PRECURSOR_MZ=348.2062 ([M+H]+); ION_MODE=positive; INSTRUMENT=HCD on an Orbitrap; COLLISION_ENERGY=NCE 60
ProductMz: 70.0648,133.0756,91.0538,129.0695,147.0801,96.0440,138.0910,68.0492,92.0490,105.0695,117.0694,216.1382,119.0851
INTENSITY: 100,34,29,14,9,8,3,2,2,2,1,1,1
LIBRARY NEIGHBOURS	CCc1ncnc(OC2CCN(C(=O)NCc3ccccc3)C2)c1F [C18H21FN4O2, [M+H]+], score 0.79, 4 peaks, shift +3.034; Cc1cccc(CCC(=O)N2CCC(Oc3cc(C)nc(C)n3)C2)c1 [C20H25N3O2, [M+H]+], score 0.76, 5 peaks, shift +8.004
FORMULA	C22H25N3O
DIAGNOSTIC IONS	91.0538 = benzyl/tropylium, 70.0648 = pyrrolinium (proline/pyrrolidine immonium)
SMILES	Cc1nc2ccccc2n1C1CCN(C(=O)CCCc2ccccc2)C1
